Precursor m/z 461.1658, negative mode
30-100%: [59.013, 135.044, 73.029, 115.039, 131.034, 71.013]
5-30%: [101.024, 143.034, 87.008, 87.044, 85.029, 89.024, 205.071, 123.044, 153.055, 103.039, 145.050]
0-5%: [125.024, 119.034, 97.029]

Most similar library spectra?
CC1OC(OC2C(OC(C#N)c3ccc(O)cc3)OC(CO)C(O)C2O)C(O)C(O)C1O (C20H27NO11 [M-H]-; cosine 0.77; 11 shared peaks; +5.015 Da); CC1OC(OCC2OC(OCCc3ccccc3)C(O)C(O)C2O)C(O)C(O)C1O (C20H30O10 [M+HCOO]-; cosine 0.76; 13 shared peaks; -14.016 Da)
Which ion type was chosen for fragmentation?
[M-H]-
Calculate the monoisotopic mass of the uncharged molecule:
462.1737
So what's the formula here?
C20H30O12
What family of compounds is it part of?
Organooxygen compounds
Biosynthetic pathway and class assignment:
Shikimates and Phenylpropanoids > Phenylethanoids (C6-C2) > Phenylethanoids
Enter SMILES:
CC1OC(OCC2OC(OCCc3ccc(O)c(O)c3)C(O)C(O)C2O)C(O)C(O)C1O
What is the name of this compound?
Forsythoside E
Which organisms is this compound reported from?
Forsythia viridissima, Forsythia suspensa
Instrument:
Orbitrap ID-X
CE:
NCE 60%
